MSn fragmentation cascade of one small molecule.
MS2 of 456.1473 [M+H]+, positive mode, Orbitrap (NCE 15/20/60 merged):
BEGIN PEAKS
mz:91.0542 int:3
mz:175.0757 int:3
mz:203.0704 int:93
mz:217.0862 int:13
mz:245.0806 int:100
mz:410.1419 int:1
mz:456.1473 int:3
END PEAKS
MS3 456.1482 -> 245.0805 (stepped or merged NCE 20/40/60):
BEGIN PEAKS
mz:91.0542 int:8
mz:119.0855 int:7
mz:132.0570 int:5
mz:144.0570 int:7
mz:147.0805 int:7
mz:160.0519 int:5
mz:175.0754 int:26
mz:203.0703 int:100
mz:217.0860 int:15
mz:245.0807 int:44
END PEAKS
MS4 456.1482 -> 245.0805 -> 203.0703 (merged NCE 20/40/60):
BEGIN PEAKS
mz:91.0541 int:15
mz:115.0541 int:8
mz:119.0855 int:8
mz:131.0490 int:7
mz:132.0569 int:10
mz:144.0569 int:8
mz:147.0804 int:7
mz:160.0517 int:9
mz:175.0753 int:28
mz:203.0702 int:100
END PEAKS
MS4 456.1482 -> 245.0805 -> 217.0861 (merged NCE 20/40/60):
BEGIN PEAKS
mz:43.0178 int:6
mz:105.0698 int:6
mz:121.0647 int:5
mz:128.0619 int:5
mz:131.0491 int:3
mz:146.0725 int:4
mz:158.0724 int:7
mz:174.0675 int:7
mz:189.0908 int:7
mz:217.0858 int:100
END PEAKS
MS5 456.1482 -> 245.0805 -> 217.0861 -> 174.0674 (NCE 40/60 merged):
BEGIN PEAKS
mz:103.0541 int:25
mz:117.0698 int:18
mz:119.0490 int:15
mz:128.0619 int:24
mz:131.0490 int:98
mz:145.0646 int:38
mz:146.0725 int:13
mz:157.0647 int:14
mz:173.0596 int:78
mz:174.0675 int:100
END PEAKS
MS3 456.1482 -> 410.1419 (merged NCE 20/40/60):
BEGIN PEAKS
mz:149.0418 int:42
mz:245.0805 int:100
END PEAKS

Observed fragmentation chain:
C24H26NO6S+ -(C10H13NO2S)-> C14H13O4+ -(C2H2O)-> C12H11O3+
C24H26NO6S+ -(C10H13NO2S)-> C14H13O4+ -(CO)-> C13H13O3+ -(C2H3O)-> C11H10O2+
C24H26NO6S+ -(CH2O2)-> C23H24NO4S+
FORMULA	C24H25NO6S
SMILES	Cc1c(CCC(=O)NC(CSCc2ccccc2)C(=O)O)c(=O)oc2c(C)c(O)ccc12
NAME	EiM07-29140
